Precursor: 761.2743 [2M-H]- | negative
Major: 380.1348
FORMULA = C17H18F3N5O2
INSTRUMENT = Bruker timsTOF Pro 2
COLLISION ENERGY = 20 eV
CCS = 274.4
